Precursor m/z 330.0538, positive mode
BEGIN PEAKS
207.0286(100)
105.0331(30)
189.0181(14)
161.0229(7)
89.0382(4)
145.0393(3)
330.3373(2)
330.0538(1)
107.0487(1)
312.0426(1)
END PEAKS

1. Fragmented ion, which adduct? [M+H]+
2. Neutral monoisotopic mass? 329.0455
3. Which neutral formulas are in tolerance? C18H7F4NO (+0.4 ppm), C17H12ClNO4 (+3.2 ppm), C16H12NO5P (+3.7 ppm), C15H14ClF2NOS (+3.8 ppm); 42 CHNOPSFCl formulas within 5 ppm
4. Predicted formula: C17H12ClNO4
5. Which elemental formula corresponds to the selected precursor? C17H13ClNO4+
6. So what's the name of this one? N-(5-chloro-2-methylphenyl)-7-hydroxy-2-oxo-2H-chromene-3-carboxamide
7. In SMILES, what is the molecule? Cc1ccc(Cl)cc1NC(=O)c1cc2ccc(O)cc2oc1=O
8. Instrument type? Orbitrap ID-X
9. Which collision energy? NCE 20/30/60 merged
